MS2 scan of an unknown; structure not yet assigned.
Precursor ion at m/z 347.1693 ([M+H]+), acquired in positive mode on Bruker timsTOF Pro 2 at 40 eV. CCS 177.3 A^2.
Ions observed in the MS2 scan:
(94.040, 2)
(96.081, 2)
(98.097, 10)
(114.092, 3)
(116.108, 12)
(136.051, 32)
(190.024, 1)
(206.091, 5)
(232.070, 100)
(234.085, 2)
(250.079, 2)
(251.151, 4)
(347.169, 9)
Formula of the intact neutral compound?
C15H21F3N4O2
Molecular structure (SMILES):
CC1CC(C(F)(F)F)n2ncc(C(=O)N(C)C3CCCC3O)c2N1
